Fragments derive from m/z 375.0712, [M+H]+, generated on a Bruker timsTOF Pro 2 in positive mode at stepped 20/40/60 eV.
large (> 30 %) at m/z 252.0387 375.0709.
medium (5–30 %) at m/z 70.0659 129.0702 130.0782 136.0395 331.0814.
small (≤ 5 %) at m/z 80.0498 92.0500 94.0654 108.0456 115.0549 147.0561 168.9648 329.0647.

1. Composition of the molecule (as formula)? C18H19BrN2O2
2. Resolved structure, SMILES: O=C(O)c1cccnc1CN1CCC(c2ccccc2Br)CC1
